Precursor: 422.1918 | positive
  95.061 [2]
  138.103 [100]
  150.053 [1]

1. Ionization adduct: [M+H]+
2. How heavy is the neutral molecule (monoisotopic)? 421.1838
3. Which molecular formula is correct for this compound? C19H22F3N7O
4. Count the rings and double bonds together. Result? 11
5. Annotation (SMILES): CN(C)c1ncc(CN2CCC(c3nc(-c4ccccn4)no3)(C(F)(F)F)C2)n1C
6. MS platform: Bruker timsTOF Pro 2
7. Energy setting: 40 eV
8. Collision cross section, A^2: 186.8
